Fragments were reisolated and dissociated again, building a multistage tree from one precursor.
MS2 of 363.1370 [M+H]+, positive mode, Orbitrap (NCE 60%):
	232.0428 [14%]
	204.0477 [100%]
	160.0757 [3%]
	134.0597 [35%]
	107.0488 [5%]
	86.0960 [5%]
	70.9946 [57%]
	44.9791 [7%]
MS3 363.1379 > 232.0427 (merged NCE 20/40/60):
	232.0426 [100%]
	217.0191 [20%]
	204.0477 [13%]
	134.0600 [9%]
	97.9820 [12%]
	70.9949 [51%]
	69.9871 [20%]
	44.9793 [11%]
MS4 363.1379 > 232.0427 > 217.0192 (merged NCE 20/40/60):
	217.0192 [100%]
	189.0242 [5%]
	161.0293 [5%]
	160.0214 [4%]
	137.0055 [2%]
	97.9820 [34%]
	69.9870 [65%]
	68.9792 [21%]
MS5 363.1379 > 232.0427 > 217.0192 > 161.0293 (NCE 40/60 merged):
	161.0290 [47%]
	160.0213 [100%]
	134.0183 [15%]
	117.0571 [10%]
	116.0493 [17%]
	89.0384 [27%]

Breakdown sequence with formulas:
C18H23N2O4S+ -(C6H13NO2)-> C12H10NO2S+ -(CH3)-> C11H7NO2S+ -(C2O2)-> C9H7NS+
Which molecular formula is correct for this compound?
C18H22N2O4S
Which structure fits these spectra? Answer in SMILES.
COc1ccccc1-c1nc(CC(=O)NC(CC(C)C)C(=O)O)cs1
